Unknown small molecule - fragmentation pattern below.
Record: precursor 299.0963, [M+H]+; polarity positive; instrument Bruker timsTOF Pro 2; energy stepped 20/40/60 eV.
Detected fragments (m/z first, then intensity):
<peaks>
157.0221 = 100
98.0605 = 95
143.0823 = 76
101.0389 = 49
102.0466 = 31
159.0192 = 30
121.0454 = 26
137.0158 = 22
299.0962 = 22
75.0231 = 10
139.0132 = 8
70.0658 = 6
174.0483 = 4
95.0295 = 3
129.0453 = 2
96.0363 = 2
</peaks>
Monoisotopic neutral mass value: 298.0884. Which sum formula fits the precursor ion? C14H17ClFN2O2+. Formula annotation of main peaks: 157.0221 C8H7ClF+; 143.0823 C6H11N2O2+; 98.0605 C5H8NO+. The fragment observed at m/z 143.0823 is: C6H11N2O2+. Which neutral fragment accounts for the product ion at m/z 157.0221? C6H10N2O2. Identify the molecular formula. C14H16ClFN2O2. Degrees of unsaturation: 7. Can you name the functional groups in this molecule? amide; lactam; benzene ring; aryl fluoride; aryl chloride. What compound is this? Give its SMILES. CC(NC(=O)C1CCCC(=O)N1)c1cc(Cl)ccc1F.
